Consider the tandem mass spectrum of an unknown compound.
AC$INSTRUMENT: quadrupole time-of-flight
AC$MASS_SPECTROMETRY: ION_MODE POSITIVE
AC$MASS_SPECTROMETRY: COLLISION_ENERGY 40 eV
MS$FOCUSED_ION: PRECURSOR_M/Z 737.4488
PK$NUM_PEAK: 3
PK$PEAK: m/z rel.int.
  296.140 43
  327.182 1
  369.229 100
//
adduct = [2M+H]+
neutral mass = 368.2212
formula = C21H28N4O2
smiles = Cc1ncc(C(=O)Nc2ccc(C)c(C(=O)N(C)C(C)C)c2)c(C(C)C)n1
name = 2-methyl-N-{4-methyl-3-[methyl(propan-2-yl)carbamoyl]phenyl}-4-(propan-2-yl)pyrimidine-5-carboxamide
